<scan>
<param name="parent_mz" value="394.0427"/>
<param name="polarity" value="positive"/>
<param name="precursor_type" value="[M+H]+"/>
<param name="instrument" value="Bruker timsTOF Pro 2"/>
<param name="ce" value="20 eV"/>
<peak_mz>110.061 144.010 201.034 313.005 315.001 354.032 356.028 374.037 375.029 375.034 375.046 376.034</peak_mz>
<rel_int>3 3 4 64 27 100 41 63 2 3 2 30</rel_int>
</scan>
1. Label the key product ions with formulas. 374.037 C14H14ClFN3O4S+; 354.032 C14H13ClN3O4S+; 313.005 C12H10ClN2O4S+
2. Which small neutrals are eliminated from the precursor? FH (hydrogen fluoride) to 374.037
3. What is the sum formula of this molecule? C14H14ClF2N3O4S
4. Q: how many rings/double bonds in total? 8
5. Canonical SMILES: CNC(=O)c1cc(S(=O)(=O)Nc2ccc(OC(F)F)c(Cl)c2)cn1C
